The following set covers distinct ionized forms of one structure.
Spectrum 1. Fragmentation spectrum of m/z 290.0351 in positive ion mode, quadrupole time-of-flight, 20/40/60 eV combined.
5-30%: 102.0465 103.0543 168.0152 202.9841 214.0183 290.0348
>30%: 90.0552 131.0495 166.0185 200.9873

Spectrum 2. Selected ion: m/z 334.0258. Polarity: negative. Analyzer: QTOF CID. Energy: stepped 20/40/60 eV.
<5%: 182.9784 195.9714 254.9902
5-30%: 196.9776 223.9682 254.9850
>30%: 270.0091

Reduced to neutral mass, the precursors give 289.0278 from 290.0351 as [M+H]+, 289.0276 from 334.0258 as [M+HCOO]-.
Give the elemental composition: C12H13Cl2NO3
What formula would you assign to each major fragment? from the [M+H]+ precursor, 214.0183 C10H10Cl2N+; 200.9873 C9H7Cl2O+; 131.0495 C9H7O+; 90.0552 C3H8NO2+
Record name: N-(4,6-dichloro-2-hydroxy-2,3-dihydro-1H-inden-1-yl)-2-hydroxy-N-methylacetamide
Any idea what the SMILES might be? C1(O)Cc2c(Cl)cc(Cl)cc2C1N(C)C(=O)CO
